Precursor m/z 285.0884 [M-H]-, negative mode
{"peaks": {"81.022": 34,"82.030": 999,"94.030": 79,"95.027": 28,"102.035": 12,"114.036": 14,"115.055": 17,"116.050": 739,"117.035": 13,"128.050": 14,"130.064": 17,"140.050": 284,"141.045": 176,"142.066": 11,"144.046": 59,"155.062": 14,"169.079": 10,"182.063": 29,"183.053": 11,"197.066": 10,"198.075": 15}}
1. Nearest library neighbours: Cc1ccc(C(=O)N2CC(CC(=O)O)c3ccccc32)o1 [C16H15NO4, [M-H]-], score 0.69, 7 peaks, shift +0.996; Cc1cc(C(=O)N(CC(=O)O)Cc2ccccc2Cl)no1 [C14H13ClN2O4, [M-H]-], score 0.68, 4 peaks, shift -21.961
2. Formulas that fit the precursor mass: C15H14N2O4 (+1.1 ppm), C8H20ClN4O3P (-1.7 ppm), C10H17F3N2O2S (-2.1 ppm), C8H19FN4O2S2 (+8.1 ppm); 41 CHNOPSFCl formulas within 10 ppm
3. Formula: C15H14N2O4
4. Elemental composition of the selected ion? C15H13N2O4-
5. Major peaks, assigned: 144.046 C9H6NO-, 140.050 C10H6N-, 116.050 C8H6N-, 94.030 C5H4NO-, 82.030 C4H4NO-
6. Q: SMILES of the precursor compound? c12cc(C(=O)O)ccc1CN(C(=O)Cc1cc(C)on1)C2
7. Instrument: Bruker timsTOF Pro 2
8. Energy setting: 60 eV
